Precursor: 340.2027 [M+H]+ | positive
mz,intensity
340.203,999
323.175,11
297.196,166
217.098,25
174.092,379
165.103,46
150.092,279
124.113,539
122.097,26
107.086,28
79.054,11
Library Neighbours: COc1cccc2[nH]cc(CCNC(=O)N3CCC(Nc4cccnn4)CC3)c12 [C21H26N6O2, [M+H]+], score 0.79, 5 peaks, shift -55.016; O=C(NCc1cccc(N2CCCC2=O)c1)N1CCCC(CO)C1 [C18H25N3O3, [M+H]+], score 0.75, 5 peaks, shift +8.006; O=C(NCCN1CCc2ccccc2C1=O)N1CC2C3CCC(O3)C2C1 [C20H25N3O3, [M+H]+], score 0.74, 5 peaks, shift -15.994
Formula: C20H25N3O2
Fragments: 297.196 C19H25N2O+, 174.092 C11H12NO+, 165.103 C9H13N2O+, 150.092 C9H12NO+, 124.113 C8H14N+
Smiles: O=C(NCc1cccc(N2CCCC2=O)c1)N1CC2CC=CCC2C1
Name: N-{[3-(2-oxopyrrolidin-1-yl)phenyl]methyl}-2,3,3a,4,7,7a-hexahydro-1H-isoindole-2-carboxamide
Instrument: Bruker timsTOF Pro 2
Collision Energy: 20 eV
Ccs: 178.8
